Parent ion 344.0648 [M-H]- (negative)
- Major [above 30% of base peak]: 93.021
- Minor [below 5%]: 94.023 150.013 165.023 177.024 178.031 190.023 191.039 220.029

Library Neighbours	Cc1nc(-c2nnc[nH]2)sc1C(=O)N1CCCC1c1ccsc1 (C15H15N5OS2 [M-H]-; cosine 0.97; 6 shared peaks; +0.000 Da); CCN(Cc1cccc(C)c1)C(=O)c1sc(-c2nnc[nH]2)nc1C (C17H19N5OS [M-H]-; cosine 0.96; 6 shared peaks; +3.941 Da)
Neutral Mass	345.0718
Formula	C15H15N5OS2
Smiles	c1(-c2nnc[nH]2)nc(C)c(C(=O)N2CCCC2c2cccs2)s1
Instrument	Bruker timsTOF Pro 2
Collision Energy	60 eV
Ccs	184.9
